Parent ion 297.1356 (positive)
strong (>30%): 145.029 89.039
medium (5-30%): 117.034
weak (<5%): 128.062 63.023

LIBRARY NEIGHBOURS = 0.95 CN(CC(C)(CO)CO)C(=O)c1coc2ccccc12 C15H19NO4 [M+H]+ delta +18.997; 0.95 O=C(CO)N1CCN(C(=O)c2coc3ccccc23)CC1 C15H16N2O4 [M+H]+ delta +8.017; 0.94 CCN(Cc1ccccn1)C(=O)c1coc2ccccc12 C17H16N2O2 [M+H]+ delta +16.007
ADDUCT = [M+H]+
FORMULA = C16H16N4O2
FRAGMENTS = 145.029 C9H5O2+, 117.034 C8H5O+, 89.039 C7H5+
SMILES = Cc1nnc(CNC(=O)c2coc3ccccc23)n1C1CC1
INSTRUMENT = Bruker timsTOF Pro 2
COLLISION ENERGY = 60 eV
CCS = 171.6
